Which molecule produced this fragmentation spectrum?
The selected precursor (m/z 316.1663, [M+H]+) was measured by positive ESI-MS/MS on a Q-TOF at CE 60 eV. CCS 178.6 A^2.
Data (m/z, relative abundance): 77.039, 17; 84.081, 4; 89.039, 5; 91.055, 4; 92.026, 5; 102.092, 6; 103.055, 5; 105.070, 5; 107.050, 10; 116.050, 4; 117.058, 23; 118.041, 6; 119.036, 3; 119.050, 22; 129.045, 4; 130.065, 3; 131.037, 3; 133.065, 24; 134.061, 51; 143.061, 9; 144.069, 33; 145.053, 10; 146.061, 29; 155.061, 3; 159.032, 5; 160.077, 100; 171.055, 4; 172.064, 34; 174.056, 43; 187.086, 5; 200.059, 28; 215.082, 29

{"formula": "C17H21N3O3", "groups": "amide, alcohol, methoxy, benzene ring, pyrrolidine, imidazole", "smiles": "COc1cccc(-c2nc(C(=O)N3CCC(CO)C3)c(C)[nH]2)c1"}
